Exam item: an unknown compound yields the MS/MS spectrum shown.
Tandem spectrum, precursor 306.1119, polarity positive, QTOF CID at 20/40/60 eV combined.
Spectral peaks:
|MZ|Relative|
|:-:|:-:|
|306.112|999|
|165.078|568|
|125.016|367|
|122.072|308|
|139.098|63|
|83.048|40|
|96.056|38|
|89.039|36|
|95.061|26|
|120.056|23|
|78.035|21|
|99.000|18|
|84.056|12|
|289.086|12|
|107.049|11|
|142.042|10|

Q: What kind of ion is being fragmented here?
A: [M+H]+
Q: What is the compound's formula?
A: C14H16ClN5O
Q: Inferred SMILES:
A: n1cnc2n1CC(NC(=O)NCc1cccc(Cl)c1)CC2
